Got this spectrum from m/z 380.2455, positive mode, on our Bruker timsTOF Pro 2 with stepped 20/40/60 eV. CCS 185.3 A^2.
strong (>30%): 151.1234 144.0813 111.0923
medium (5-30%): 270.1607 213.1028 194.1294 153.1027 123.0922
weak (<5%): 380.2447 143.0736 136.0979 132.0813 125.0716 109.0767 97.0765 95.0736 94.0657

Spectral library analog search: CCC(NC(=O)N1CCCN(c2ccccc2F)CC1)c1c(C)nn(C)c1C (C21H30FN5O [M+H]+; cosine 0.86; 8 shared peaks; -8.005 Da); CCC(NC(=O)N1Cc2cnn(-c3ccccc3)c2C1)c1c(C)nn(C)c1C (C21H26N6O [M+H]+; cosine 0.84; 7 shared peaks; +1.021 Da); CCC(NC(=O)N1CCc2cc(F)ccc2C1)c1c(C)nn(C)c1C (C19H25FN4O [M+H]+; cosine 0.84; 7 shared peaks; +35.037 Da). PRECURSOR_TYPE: [M+H]+. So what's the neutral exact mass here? 379.2372. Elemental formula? C22H29N5O. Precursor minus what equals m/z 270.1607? C6H10N2. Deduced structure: CCC(NC(=O)N1CCCn2c(cc3ccccc32)C1)c1c(C)nn(C)c1C.
